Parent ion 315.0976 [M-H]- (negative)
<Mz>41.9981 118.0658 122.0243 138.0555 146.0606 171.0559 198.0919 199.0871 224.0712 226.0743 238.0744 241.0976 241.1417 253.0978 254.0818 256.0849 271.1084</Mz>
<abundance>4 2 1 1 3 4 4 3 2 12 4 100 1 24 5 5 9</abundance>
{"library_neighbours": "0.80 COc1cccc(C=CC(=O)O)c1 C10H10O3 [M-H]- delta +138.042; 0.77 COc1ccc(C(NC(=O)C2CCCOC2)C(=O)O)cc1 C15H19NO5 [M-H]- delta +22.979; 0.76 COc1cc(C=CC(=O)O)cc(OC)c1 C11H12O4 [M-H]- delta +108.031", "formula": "C16H16N2O5", "precursor_ion": "C16H15N2O5-", "fragments": "253.0978 C15H13N2O2-; 241.0976 C14H13N2O2-; 226.0743 C13H10N2O2-", "diagnostic_ions": "41.9981 = cyanate", "smiles": "CC(NC(=O)c1noc2c1COCC2)(C(=O)O)c1ccccc1", "instrument": "Orbitrap ID-X", "collision_energy": "15% (normalized)"}
